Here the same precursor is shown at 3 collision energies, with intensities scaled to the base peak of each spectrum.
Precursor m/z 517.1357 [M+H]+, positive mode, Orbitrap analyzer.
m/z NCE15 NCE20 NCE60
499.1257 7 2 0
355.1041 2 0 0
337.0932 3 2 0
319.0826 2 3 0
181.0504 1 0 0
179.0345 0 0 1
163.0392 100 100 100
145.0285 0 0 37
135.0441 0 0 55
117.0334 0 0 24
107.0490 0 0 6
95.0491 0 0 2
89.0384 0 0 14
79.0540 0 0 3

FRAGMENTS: 163.0392 C9H7O3+, 145.0285 C9H5O2+, 135.0441 C8H7O2+, 117.0334 C8H5O+, 89.0384 C7H5+
FORMULA: C25H24O12
CLASS: Organic oxygen compounds > Organooxygen compounds > Alcohols and polyols
SMILES: O=C(C=Cc1ccc(O)c(O)c1)OC1CC(O)(C(=O)O)CC(O)C1OC(=O)C=Cc1ccc(O)c(O)c1
REPORTED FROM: Ipomoea batatas, Cynara cardunculus, among others
